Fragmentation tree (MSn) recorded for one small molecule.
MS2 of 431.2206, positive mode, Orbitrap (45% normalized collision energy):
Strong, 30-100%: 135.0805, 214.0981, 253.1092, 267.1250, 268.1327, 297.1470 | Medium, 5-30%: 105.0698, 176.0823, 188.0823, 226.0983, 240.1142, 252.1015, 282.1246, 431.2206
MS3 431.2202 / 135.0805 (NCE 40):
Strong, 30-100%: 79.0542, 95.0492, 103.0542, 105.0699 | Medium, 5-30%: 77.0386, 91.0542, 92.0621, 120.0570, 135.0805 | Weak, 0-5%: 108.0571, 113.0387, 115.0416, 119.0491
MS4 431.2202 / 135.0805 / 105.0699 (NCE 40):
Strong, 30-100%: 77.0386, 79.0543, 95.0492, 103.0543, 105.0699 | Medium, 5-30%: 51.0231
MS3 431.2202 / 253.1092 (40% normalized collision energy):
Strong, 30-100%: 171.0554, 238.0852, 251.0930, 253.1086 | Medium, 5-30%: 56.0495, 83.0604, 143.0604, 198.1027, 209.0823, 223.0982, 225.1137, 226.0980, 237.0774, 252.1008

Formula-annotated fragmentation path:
C24H27N6O2+, minus C15H16N6O gives C9H11O+, minus CH2O gives C8H9+
adduct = [M+H]+
formula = C24H26N6O2
smiles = c1nc(C)cn1-c1ccc(-c2cc(C)c(NC(C)c3ccc(OC)cc3)nn2)nc1OC
name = A beta 42-IN-2
